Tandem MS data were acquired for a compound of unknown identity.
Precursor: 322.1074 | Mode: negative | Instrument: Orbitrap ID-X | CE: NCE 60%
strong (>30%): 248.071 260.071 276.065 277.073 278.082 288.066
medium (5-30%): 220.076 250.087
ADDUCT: [M]-
FORMULA: C19H16NO4+
NP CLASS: Alkaloids > Tyrosine alkaloids
GROUPS: phenol; methoxy; benzene ring; pyridine
SMILES: COc1cc2c(cc1O)CC[n+]1cc3c4c(ccc3cc1-2)OCO4
NAME: Groenlandicine
